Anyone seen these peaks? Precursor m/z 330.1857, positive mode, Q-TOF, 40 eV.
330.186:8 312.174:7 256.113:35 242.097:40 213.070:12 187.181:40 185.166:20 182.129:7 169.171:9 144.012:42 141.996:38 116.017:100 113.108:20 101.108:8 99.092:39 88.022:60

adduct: [M+H]+
candidate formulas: C10H22F3N7O2 (-0.9 ppm), C15H27N3O3S (+3.4 ppm), C13H29F2N3S2 (+4.0 ppm), C14H30Cl2FN3 (-5.0 ppm); 31 CHNOPSFCl formulas within 10 ppm
formula: C15H27N3O3S
fragments: 144.012 C5H6NO2S+; 116.017 C4H6NOS+; 88.022 C3H6NS+
smiles: CC(C)(C)C(O)CN1CCN(C(=O)CN2CSCC2=O)CC1
